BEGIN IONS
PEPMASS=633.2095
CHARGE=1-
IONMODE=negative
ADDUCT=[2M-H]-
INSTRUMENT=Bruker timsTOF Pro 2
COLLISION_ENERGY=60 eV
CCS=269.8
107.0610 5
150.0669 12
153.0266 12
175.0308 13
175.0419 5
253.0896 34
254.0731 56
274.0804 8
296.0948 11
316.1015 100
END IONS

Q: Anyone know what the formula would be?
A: C15H13F2N5O
Q: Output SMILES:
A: c1c(O)nc(N)nc1C1CCN(c2c(F)cc(C#N)cc2F)C1
Q: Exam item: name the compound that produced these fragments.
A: 4-[3-(2-amino-6-hydroxypyrimidin-4-yl)pyrrolidin-1-yl]-3,5-difluorobenzonitrile
